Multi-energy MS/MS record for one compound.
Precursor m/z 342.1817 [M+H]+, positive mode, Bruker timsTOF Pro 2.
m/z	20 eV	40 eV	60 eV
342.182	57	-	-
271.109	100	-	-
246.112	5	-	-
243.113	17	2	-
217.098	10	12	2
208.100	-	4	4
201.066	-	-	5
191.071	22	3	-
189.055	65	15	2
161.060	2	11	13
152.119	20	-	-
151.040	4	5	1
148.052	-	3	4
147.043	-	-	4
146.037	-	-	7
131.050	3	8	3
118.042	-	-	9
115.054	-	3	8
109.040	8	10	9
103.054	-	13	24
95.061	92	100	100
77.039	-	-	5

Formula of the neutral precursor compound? C19H23N3O3
Molecule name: 8-methoxy-N-[(1-methyl-1H-pyrazol-4-yl)methyl]-N-(propan-2-yl)-2H-chromene-3-carboxamide
In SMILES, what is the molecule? CC(C)N(Cc1cnn(C)c1)C(=O)C1=Cc2cccc(OC)c2OC1
